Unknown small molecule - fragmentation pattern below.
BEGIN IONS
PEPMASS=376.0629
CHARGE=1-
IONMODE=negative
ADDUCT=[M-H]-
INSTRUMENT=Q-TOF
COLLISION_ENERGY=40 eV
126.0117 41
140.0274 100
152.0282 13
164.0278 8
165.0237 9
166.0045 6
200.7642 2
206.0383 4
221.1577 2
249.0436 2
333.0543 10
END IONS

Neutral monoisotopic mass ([M-H]-): 376.0629 + 1.0073 = 377.0702 Da
Considering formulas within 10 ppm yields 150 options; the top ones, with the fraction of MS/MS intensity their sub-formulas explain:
C21H12FNO5 +0.6 ppm, 98%
C18H17Cl2N3O2 +1.0 ppm, 98%
C12H22F2NO4PS2 +1.5 ppm, 99%
NOTE: C18H17Cl2N3O2 and C12H22F2NO4PS2 tie on coverage -> reporting C18H17Cl2N3O2 (+1.0 ppm, RDBE 11)
Annotated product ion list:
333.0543 C17H15Cl2N2O-, loss of isocyanic acid (CHNO)
206.0383 C11H9ClNO-, loss of C7H7ClN2O
164.0278 C9H7ClN-, loss of C9H9ClN2O2
152.0282 C8H7ClN-, loss of C10H9ClN2O2
140.0274 C7H7ClN-, loss of C11H9ClN2O2
126.0117 C6H5ClN-, loss of C12H11ClN2O2
Confirmed: Cc1ccc(Cl)cc1NC(=O)NC1CCN(c2ccccc2Cl)C1=O (C18H17Cl2N3O2).
